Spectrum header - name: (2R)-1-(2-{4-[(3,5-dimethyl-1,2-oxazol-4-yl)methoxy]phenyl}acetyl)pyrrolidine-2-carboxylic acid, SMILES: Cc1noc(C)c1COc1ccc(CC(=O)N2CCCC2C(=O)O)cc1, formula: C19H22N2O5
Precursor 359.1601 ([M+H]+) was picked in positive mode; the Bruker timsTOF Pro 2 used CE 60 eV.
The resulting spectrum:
mz,intensity,formula
68.0507,43,C4H6N+
70.0659,100,C4H8N+
77.0398,7,C6H5+
107.0499,83,C7H7O+
110.0609,72,C6H8NO+
116.0710,37,C5H10NO2+
